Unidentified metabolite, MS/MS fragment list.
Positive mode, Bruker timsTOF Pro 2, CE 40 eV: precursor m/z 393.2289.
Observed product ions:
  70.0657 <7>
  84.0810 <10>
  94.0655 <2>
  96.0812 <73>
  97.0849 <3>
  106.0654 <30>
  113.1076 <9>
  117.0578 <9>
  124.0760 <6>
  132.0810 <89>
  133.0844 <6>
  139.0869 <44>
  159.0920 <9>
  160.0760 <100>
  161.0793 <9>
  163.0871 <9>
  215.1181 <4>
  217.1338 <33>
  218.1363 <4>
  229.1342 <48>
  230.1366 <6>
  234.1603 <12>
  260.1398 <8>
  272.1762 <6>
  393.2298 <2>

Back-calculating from [M+H]+, 393.2289 - 1.0073 yields a neutral mass of 392.2216 Da.
Note: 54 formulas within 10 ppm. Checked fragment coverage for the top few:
C23H28N4O2 +1.0 ppm, 96%
C20H29FN4O3 -1.9 ppm, 96%
C21H33N2O3P -3.2 ppm, 90%
C16H25FN10O +4.9 ppm, 93%
Result: C23H28N4O2 (+1.0 ppm, RDBE 12). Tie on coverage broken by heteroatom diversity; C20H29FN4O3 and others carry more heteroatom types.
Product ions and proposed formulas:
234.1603 C13H20N3O+, loss of C10H9NO
229.1342 C14H17N2O+, loss of C9H12N2O
217.1338 C13H17N2O+, loss of C10H12N2O
160.0760 C10H10NO+, loss of C13H19N3O
139.0869 C7H11N2O+, loss of C16H18N2O
132.0810 C9H10N+, loss of C14H19N3O2
106.0654 C7H8N+, loss of C16H21N3O2
96.0812 C6H10N+, loss of C17H19N3O2
84.0810 C5H10N+, loss of C18H19N3O2; tetrahydropyridinium (piperidine type)
The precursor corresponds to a C23H28N4O2 species with structure O=C(CN1CCC(NC(=O)C2CCCc3cccnc32)CC1)Nc1ccccc1.
